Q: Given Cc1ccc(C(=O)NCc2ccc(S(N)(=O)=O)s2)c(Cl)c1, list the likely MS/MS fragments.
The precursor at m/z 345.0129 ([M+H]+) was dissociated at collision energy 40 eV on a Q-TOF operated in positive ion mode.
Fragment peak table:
(85.011, 2.8) C4H5S+, (112.022, 69.0) C5H6NS+, (113.006, 15.5), (125.016, 10.9) C7H6Cl+, (153.011, 100.0) C8H6ClO+, (175.984, 24.2) C5H6NO2S2+
Collision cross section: 181.1
